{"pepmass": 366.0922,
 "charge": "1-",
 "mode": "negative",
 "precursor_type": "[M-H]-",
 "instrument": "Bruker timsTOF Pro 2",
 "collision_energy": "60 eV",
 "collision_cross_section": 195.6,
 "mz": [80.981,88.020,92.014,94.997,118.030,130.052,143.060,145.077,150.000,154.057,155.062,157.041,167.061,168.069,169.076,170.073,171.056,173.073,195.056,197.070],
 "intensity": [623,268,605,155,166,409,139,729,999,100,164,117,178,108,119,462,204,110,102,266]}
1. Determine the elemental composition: C19H17N3O3S
2. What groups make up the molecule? amide, benzene ring, furan, thiazole
3. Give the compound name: N-{2-[2-(furan-3-yl)-1,3-thiazole-4-carbonyl]-1,2,3,4-tetrahydroisoquinolin-5-yl}acetamide
4. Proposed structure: CC(=O)Nc1cccc2c1CCN(C(=O)c1csc(-c3ccoc3)n1)C2
